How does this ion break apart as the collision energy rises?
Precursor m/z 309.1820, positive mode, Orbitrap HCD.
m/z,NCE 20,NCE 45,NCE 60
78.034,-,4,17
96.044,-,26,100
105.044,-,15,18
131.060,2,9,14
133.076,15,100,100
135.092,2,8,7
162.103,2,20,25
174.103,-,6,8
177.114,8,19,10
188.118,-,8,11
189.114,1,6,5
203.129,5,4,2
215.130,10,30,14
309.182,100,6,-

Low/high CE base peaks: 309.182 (C17H21N6+) / 133.076 (C8H9N2+).
What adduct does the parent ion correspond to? [M+H]+
Can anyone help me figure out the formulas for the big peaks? 215.130 C12H15N4+, 188.118 C11H14N3+, 177.114 C9H13N4+, 162.103 C9H12N3+, 133.076 C8H9N2+, 131.060 C8H7N2+, 105.044 C6H5N2+, 78.034 C5H4N+
What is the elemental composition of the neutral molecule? C17H20N6
Report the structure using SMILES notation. Cc1cc(N(C)C2CN(c3ccccn3)C2)n2nc(C)cc2n1
Structure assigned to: N-{2,5-dimethylpyrazolo[1,5-a]pyrimidin-7-yl}-N-methyl-1-(pyridin-2-yl)azetidin-3-amine
